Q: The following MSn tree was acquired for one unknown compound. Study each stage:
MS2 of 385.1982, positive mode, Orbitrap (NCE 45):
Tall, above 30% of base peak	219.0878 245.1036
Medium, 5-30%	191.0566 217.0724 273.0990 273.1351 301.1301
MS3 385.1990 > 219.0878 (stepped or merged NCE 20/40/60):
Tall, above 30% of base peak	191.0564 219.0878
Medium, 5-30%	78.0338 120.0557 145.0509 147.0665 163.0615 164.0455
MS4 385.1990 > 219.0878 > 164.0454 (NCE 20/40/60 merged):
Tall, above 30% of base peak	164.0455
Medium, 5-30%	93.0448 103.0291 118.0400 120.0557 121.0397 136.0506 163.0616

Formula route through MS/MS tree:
C19H25N6O3+ -(C9H14N2O)-> C10H11N4O2+ -(C3H5N)-> C7H6N3O2+
- PRECURSOR_TYPE: [M+H]+
- Formula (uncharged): C19H24N6O3
- Structure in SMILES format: CCn1c(N2CCC(c3nc(C(C)C)no3)CC2)nc2cc(C(=O)O)cnc21
- Compound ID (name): 3-ethyl-2-{4-[3-(propan-2-yl)-1,2,4-oxadiazol-5-yl]piperidin-1-yl}-3H-imidazo[4,5-b]pyridine-6-carboxylic acid
